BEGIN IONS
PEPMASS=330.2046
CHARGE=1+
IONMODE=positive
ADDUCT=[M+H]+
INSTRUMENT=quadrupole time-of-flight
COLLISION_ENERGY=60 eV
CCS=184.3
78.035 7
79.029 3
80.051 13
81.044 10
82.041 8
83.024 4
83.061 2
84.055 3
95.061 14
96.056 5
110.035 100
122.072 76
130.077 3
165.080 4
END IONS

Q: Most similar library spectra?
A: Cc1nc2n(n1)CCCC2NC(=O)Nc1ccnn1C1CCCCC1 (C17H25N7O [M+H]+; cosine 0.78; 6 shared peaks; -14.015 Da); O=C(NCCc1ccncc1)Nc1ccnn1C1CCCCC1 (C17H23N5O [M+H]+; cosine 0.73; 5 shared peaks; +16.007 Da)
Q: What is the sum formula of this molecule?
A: C16H23N7O
Q: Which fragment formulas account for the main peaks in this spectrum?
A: 122.072 C6H8N3+, 110.035 C4H4N3O+, 95.061 C5H7N2+, 82.041 C3H4N3+, 81.044 C4H5N2+
Q: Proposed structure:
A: O=C(NCCNc1ncccn1)Nc1ccnn1C1CCCCC1
Q: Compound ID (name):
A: 3-(1-cyclohexyl-1H-pyrazol-5-yl)-1-{2-[(pyrimidin-2-yl)amino]ethyl}urea
